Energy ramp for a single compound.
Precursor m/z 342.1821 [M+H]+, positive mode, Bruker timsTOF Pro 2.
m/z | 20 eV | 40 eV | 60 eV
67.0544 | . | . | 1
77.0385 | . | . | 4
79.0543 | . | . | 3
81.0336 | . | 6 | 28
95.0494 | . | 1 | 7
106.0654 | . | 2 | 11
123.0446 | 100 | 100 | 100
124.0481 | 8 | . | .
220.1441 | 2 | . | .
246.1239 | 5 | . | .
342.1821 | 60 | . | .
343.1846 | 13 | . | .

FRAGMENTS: 123.0446 C7H7O2+; 106.0654 C7H8N+; 81.0336 C5H5O+
FORMULA: C19H23N3O3
SMILES: CCc1ccnc(C(=O)N2CCN(C(=O)c3cc(C)oc3C)CC2)c1
NAME: 1-(2,5-dimethylfuran-3-carbonyl)-4-(4-ethylpyridine-2-carbonyl)piperazine
